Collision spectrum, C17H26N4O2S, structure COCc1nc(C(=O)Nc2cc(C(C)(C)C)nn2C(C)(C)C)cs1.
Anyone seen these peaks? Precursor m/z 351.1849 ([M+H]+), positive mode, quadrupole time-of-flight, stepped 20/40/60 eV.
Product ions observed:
  98.0061 / 34
  156.0120 / 623
  158.0089 / 36
  221.0494 / 31
  261.0810 / 41
  262.0878 / 32
  263.0955 / 67
  277.1125 / 315
  279.1103 / 24
  295.1233 / 1000
  297.1203 / 55
  351.1853 / 31
Collision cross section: 190.8
